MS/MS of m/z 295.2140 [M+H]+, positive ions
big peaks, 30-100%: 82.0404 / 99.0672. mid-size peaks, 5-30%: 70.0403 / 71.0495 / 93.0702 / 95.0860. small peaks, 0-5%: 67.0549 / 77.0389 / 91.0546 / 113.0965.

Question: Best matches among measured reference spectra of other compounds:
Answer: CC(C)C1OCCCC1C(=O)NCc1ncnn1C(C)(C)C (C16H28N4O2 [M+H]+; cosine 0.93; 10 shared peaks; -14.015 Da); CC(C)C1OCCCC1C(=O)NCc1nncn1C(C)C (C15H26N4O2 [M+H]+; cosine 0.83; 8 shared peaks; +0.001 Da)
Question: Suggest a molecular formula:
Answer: C15H26N4O2
Question: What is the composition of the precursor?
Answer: C15H27N4O2+
Question: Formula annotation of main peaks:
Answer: 99.0672 C3H7N4+; 95.0860 C7H11+; 82.0404 C3H4N3+
Question: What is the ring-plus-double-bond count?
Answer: 5
Question: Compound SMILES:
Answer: CCC1OCCCC1C(=O)NCc1ncnn1C(C)(C)C
Question: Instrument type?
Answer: Bruker timsTOF Pro 2
Question: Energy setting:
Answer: 60 eV
Question: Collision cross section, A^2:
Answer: 173.1
